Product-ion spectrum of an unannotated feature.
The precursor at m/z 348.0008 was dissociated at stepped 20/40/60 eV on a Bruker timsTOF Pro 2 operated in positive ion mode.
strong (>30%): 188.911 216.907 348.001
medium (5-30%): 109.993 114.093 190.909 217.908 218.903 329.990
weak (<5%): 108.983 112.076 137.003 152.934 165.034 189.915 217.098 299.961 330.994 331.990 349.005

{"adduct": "[M+H]+", "neutral_mass": "346.9924", "precursor_ion": "C13H16BrClNO3+", "fragments": "329.990 C13H14BrClNO2+, 216.907 C7H3BrClO+, 188.911 C6H3BrCl+", "neutral_losses": "H2O (water) to 329.990", "formula": "C13H15BrClNO3", "rdbe": "6", "smiles": "C(O)C1CC(OC)CN1C(=O)c1cc(Cl)ccc1Br", "name": "[(2S,4S)-1-(2-bromo-5-chlorobenzoyl)-4-methoxypyrrolidin-2-yl]methanol"}
